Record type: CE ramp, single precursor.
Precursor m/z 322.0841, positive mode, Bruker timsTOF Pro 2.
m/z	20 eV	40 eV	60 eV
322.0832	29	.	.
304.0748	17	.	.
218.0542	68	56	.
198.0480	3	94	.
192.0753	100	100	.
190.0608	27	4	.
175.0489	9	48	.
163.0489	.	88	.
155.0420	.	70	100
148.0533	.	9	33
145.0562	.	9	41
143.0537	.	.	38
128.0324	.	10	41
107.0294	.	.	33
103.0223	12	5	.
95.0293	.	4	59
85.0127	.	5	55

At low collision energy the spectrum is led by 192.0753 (C7H9F3N3+); at high energy, 155.0420 (C7H5F2N2+) takes over.
PRECURSOR_TYPE: [M+H]+. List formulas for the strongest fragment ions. 304.0748 C12H13F3N3OS+; 218.0542 C8H7F3N3O+; 192.0753 C7H9F3N3+; 190.0608 C9H8N3O2+; 175.0489 C7H6F3N2+; 163.0489 C6H6F3N2+; 155.0420 C7H5F2N2+; 145.0562 C6H7F2N2+. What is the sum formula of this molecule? C12H14F3N3O2S. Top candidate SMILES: O=C(N1CCc2[nH]nc(C(F)(F)F)c2C1)C1(O)CCSC1.
